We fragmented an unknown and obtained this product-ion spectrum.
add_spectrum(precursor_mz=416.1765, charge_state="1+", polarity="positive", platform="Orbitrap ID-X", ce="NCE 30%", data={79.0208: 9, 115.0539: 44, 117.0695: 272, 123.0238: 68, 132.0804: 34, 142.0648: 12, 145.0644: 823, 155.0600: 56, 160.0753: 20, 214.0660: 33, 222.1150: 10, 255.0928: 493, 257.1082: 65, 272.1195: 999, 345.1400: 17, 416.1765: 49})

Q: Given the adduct [M+H]+, what is the neutral mass? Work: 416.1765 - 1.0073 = 415.1692 Da.
Taking C25H22FN3O2 from the 64 candidates at 5 ppm (-0.9 ppm error, RDBE 16).
The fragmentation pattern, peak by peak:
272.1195 C15H15FN3O+, loss of C10H8O
257.1082 C15H14FN2O+, loss of C10H9NO
255.0928 C15H12FN2O+, loss of C10H11NO
155.0600 C10H7N2+, loss of C15H16FNO2
145.0644 C10H9O+, loss of C15H14FN3O
123.0238 C7H4FO+, loss of C18H19N3O
117.0695 C9H9+, loss of C16H14FN3O2
What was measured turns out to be CC(=NNC(=O)C1CC1c1ccccc1)c1cccc(NC(=O)c2ccccc2F)c1, i.e. C25H22FN3O2.
